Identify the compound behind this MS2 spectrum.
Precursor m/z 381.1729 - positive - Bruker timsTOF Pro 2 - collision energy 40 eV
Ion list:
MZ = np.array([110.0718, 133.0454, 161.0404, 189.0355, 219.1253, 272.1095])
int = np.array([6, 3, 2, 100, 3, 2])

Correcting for [M+H]+, the parent compound comes out at 381.1729 - 1.0073 = 380.1656 Da.
94 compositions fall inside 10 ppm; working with C21H21FN4O2 (+2.0 ppm; RDBE 13).
Top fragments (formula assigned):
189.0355 C11H6FO2+, loss of C10H16N4
133.0454 C9H6F+, loss of C12H16N4O2
110.0718 C5H8N3+, loss of C16H14FNO2
Fragments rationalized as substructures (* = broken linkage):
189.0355 *C(=O)c1occc1-c1ccc(F)cc1
110.0718 *N(C)c1cccnn1
Structure: CN(c1cccnn1)C1CCN(C(=O)c2occc2-c2ccc(F)cc2)CC1 (C21H21FN4O2).
